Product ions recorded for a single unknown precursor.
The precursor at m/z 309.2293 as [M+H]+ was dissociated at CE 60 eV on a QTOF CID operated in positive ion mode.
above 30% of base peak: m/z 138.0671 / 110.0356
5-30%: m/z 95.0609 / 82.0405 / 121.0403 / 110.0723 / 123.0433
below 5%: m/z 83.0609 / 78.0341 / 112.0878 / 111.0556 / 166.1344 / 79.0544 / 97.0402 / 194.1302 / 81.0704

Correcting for [M+H]+, the parent compound comes out at 309.2293 - 1.0073 = 308.2220 Da.
Even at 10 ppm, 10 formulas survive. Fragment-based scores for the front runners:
C13H29FN4O3 -1.1 ppm, 79%
C16H28N4O2 +2.6 ppm, 100%
C14H33N2O3P -2.8 ppm, 80%
C15H33ClN2O2 -3.3 ppm, 73%
C11H29ClN8 +5.4 ppm, 78%
Fragments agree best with C16H28N4O2, which has 5 rings plus double bonds and a +2.6 ppm error.
Main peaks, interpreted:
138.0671 C6H8N3O+, loss of C10H21NO
123.0433 C7H7O2+, loss of C9H22N4
121.0403 C6H5N2O+, loss of C10H24N2O
110.0723 C5H8N3+, loss of C11H21NO2
95.0609 C5H7N2+, loss of C11H22N2O2
Observed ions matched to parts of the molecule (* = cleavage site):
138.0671 *C(=O)Nc1cnn(*)c1CC
110.0723 *Nc1cnn(*)c1CC
95.0609 *c1cnn(*)c1CC
Confirmed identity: 3-[5-ethyl-1-(2-methylpropyl)-1H-pyrazol-4-yl]-1-(4-methyloxan-4-yl)urea, C16H28N4O2, CCc1c(NC(=O)NC2(C)CCOCC2)cnn1CC(C)C
